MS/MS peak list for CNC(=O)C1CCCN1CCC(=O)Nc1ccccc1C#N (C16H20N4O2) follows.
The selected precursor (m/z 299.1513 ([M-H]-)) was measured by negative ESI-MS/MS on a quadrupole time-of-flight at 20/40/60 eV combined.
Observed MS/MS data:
m/z 117.046(100%) <C7H5N2->, 124.076(9%) <C7H10NO->, 127.087(6%) <C6H11N2O->, 171.056(6%) <C10H7N2O->, 299.151(17%) <C16H19N4O2->
